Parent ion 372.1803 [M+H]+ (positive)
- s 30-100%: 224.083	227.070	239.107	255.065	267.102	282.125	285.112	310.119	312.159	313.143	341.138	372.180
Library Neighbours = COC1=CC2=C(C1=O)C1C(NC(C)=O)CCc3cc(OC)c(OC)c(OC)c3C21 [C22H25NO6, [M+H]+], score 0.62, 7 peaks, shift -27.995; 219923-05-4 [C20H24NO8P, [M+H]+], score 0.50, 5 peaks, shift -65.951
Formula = C21H25NO5
Class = Hydrocarbon derivatives / Tropones
Smiles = CNC1CCc2cc(OC)c(OC)c(OC)c2-c2ccc(OC)c(=O)cc21
Name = Demecolcine
Instrument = Orbitrap ID-X, MSn scans merged into one pseudo-MS2
Collision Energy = merged NCE 20/30/40/60
